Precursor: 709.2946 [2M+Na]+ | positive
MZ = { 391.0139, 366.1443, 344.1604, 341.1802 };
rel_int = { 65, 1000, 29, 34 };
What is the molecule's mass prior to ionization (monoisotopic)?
343.1532
Formula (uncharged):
C18H21N3O4
Which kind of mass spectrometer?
Bruker timsTOF Pro 2
CE:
20 eV
CCS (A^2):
252.7
